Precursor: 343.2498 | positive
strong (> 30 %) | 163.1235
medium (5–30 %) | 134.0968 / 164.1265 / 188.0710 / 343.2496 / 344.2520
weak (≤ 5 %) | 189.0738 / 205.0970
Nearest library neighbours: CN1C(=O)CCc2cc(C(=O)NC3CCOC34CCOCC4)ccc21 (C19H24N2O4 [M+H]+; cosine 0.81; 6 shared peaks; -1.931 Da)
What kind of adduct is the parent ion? [M+H]+
Neutral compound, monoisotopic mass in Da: 342.2420
Molecular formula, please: C20H30N4O
Ion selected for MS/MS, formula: C20H31N4O+
functional_groups: secondary amine, pyridine, pyrazole
Proposed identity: {[(2R,3S)-2-(1-ethyl-1H-pyrazol-4-yl)oxan-3-yl]methyl}[1-(3-ethylpyridin-2-yl)ethyl]amine
Annotated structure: CCc1cccnc1C(C)NCC1CCCOC1c1cnn(CC)c1
MS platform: Bruker timsTOF Pro 2
CE: 20 eV
Collision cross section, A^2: 187.1
